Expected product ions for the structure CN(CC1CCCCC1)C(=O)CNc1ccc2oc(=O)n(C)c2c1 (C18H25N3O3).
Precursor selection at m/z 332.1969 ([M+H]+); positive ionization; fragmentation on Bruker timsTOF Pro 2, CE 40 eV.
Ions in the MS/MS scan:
dominant (above 30% of base peak) | 177.0665 [C9H9N2O2+]
intermediate (5-30%) | 149.0474 [C8H7NO2+] 128.1439 [C8H18N+]
minor (below 5%) | 120.0447 [C7H6NO+] 97.1014 [C7H13+]
CCS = 188.8
